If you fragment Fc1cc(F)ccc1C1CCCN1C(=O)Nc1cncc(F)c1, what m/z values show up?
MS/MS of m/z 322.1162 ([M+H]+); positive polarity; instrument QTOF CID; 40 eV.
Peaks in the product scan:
M/Z Intensity
127.0358 13
139.0309 100
147.0609 2
167.0672 24
CCS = 172.9
